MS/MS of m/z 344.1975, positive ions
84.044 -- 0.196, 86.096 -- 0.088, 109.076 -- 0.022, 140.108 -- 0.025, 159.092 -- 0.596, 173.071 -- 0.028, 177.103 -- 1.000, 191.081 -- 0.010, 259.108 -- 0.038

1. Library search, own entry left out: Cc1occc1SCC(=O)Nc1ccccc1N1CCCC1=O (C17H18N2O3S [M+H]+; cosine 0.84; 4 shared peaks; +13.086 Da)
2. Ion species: [M+H]+
3. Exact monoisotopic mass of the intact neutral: 343.1896
4. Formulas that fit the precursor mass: C11H27ClFN7O2 (+1.0 ppm), C19H25N3O3 (+1.8 ppm), C15H31ClFNO4 (-6.8 ppm), C14H31F2N3S2 (-7.4 ppm); 40 CHNOPSFCl formulas within 10 ppm
5. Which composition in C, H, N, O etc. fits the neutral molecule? C19H25N3O3
6. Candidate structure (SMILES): CC(C)CN1CC(C(=O)Nc2ccccc2N2CCCC2=O)CC1=O
7. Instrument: Bruker timsTOF Pro 2
8. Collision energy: 40 eV
9. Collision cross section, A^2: 175.8
